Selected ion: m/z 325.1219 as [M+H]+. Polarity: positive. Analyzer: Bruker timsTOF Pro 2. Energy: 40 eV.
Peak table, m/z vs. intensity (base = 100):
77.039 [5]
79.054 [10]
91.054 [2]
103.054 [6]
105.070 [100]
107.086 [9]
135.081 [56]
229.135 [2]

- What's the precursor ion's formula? C15H21N2O4S+
- Annotate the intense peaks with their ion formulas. 135.081 C9H11O+; 107.086 C8H11+; 105.070 C8H9+; 103.054 C8H7+; 79.054 C6H7+; 77.039 C6H5+
- What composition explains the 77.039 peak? C6H5+
- What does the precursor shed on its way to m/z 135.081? C6H10N2O3S
- Give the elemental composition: C15H20N2O4S
- SMILES: COc1ccc(C)cc1CS(=O)(=O)Cc1nnc(C(C)C)o1
